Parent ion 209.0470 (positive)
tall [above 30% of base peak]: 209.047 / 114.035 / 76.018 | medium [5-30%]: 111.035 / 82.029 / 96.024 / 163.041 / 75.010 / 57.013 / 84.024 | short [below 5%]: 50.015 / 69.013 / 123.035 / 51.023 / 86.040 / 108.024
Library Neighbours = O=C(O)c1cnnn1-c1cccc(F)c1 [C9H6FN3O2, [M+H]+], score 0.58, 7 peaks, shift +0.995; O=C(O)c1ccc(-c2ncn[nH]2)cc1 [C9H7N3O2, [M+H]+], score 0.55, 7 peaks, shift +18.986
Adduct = [M+H]+
Neutral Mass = 208.0397
Candidate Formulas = C8H5FN4O2 (+0.3 ppm), C9H9N2O2P (-2.1 ppm), C7H12O5S (-3.9 ppm); 5 CHNOPSFCl formulas within 5 ppm
Formula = C8H5FN4O2
Fragments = 163.041 C7H4FN4+; 96.024 C5H3FN+; 76.018 C5H2N+
Groups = carboxylic acid; pyridine; aryl fluoride
Smiles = O=C(O)c1ncn(-c2ncccc2F)n1
Instrument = Orbitrap ID-X, MSn scans merged into one pseudo-MS2
Collision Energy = NCE 20/40/60 merged
